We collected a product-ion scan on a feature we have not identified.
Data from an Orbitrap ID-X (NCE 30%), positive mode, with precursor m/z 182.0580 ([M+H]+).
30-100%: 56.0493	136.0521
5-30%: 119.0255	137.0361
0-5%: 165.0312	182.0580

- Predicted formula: C5H12NO4P
- Structure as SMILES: CP(=O)(O)CCC(N)C(=O)O
- Name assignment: Phosphinothricin
